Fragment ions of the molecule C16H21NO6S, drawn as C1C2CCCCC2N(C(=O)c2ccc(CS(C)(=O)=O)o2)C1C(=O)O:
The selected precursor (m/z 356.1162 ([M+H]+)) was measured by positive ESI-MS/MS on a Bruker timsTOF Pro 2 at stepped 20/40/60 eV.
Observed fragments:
79.055 (51); 80.026 (106); 81.034 (107); 97.029 (119); 107.086 (50); 108.021 (396); 124.040 (139); 124.113 (197); 187.007 (381); 204.033 (120); 230.049 (35); 231.126 (156); 248.129 (50); 276.124 (182); 310.111 (999); 356.117 (380)
CCS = 176.9
